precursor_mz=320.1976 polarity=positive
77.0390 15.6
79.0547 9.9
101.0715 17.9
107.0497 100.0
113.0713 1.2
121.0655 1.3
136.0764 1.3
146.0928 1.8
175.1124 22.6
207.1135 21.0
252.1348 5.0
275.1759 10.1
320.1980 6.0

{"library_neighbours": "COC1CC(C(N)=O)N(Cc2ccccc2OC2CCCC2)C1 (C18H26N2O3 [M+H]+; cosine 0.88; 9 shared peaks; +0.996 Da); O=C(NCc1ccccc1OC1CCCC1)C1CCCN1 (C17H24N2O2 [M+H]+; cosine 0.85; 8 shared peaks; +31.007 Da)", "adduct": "[M+H]+", "formula": "C17H25N3O3", "precursor_ion": "C17H26N3O3+", "neutral_losses": "CH3NO (formamide (or NH3 + CO)) to 275.1759", "name": "2-[(carbamoylmethyl)(methyl)amino]-N-{[2-(cyclopentyloxy)phenyl]methyl}acetamide", "smiles": "CN(CC(N)=O)CC(=O)NCc1ccccc1OC1CCCC1", "instrument": "Bruker timsTOF Pro 2", "collision_energy": "20/40/60 eV combined", "ccs": "181.2"}
